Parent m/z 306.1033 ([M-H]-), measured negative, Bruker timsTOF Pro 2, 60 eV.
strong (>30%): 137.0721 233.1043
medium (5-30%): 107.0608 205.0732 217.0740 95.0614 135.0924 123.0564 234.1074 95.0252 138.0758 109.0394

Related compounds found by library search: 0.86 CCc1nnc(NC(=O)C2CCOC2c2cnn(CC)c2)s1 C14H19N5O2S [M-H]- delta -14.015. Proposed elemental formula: C13H17N5O2S. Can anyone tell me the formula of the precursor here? C13H16N5O2S-. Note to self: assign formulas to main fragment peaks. 137.0721 C7H9N2O-, 135.0924 C8H11N2-, 123.0564 C6H7N2O-, 109.0394 C5H5N2O-, 107.0608 C6H7N2-, 95.0614 C5H7N2-, 95.0252 C4H3N2O-. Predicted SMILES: CCn1cc(C2OCCC2C(=O)Nc2nnc(C)s2)cn1.
